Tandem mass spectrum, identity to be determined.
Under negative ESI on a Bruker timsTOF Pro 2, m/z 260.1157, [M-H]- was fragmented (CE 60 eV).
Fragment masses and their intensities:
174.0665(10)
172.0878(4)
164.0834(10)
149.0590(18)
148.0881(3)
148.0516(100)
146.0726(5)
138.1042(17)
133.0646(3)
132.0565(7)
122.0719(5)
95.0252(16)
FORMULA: C12H15N5O2
SMILES: CC(C)(C)c1cc(NC(=O)c2ccc(=O)[nH]n2)[nH]n1
